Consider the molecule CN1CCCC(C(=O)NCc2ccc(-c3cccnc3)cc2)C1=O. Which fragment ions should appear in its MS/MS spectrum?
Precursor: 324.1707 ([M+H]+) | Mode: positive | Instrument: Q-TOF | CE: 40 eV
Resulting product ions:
**high, over 30%** 168.081, 211.087
**mid, 5 to 30%** 167.074
**low, up to 5%** 185.109
CCS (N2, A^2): 193.0
